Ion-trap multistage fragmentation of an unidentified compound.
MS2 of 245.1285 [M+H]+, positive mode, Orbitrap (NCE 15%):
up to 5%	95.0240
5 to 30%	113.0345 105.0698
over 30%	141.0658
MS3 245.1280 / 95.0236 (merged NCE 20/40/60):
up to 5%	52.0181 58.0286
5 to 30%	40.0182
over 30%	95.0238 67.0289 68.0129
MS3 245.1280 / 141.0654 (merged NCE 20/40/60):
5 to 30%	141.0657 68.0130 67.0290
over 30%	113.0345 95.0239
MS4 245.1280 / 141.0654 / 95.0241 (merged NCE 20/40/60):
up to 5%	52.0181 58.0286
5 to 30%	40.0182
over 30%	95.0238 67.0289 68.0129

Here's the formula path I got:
C14H17N2O2+, minus C10H14O gives C4H3N2O+
C14H17N2O2+, minus C8H8 gives C6H9N2O2+, minus C2H6O gives C4H3N2O+
Molecular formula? C14H16N2O2
Compound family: Azoles / Imidazoles
Structural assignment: CCOC(=O)c1cncn1C(C)c1ccccc1
Name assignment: Etomidate
